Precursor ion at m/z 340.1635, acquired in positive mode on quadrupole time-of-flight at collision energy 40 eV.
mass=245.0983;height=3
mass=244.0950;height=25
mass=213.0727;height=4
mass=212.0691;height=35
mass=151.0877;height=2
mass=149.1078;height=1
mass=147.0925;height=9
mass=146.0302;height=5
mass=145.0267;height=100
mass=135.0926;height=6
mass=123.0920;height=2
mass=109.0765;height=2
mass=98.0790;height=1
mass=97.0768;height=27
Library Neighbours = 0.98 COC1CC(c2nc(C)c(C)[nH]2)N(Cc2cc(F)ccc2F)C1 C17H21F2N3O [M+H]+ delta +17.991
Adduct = [M+H]+
Candidate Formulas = C13H26ClN3O5 (+0.4 ppm), C17H20F3N3O (+1.1 ppm), C14H30ClN3S2 (-2.2 ppm), C7H18F5N9O (+2.3 ppm), C13H27FN3O2PS (+4.9 ppm); 45 CHNOPSFCl formulas within 10 ppm
Formula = C17H20F3N3O
Smiles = COC1CC(c2nc(C)c(C)[nH]2)N(Cc2cc(F)c(F)cc2F)C1
